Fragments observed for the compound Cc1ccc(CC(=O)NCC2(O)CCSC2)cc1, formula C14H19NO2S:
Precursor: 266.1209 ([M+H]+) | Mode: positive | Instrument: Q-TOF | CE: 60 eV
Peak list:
strong (>30%): 77.039 [C6H5+] 99.027 [C5H7S+] 103.056 [C8H7+] 105.070 [C8H9+]
medium (5-30%): 79.054 [C6H7+] 97.011 [C5H5S+]
weak (<5%): 70.995 [C3H3S+] 80.050 [C5H6N+]
CCS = 162.7
